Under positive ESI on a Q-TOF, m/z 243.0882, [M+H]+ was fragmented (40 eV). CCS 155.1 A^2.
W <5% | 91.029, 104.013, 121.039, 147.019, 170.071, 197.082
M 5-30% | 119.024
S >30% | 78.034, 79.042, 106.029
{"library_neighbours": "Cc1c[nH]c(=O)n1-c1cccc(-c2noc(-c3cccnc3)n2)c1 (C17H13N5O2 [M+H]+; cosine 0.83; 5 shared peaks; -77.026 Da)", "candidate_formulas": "C9H19FO2S2 (-0.5 ppm), C12H10N4O2 (+2.3 ppm), C9H11FN4O3 (-2.5 ppm), C12H18OS2 (+4.2 ppm); 17 CHNOPSFCl formulas within 10 ppm", "formula": "C12H10N4O2", "smiles": "NC(=O)c1cccc(NC(=O)c2ccncc2)n1"}
